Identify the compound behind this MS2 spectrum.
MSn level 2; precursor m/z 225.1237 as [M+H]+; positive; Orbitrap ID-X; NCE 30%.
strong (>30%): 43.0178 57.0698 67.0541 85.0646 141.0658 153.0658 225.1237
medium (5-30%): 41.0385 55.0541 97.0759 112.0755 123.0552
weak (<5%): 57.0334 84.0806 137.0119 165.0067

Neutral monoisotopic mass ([M+H]+): 225.1237 - 1.0073 = 224.1164 Da
Even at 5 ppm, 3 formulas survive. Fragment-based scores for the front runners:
C11H16N2O3 +1.5 ppm, 98%
C9H18F2N2S +2.4 ppm, 36%
C8H17FN2O4 -3.6 ppm, 33%
Flag: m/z 153.0658 has no C9H18F2N2S-derived formula; C11H16N2O3 gives C7H9N2O2+.
C11H16N2O3 explains the most fragment signal, so it is taken as the formula (+1.5 ppm, 5 rings plus double bonds).
Fragment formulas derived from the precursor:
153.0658 C7H9N2O2+, loss of C4H8O
141.0658 C6H9N2O2+, loss of C5H8O
85.0646 C5H9O+, loss of C6H8N2O2
67.0541 C5H7+, loss of C6H10N2O3
57.0698 C4H9+, loss of C7H8N2O3; butyl cation
55.0541 C4H7+, loss of C7H10N2O3
43.0178 C2H3O+, loss of C9H14N2O2
Correct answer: Cc1nn(C2CCOCC2)c(C)c1C(=O)O with formula C11H16N2O3
